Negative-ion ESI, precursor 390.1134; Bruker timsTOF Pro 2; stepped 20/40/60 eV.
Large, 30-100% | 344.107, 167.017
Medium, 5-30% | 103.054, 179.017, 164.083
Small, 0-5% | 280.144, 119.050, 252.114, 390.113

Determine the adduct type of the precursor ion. [M+HCOO]-. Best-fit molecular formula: C17H19N3O3S. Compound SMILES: C1CCC1n1cc(C(=O)NCC2CS(=O)(=O)c3ccccc32)cn1.
